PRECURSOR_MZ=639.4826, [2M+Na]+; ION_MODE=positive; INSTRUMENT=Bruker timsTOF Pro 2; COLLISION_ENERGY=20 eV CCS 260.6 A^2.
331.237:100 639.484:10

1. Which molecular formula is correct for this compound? C18H32N2O2
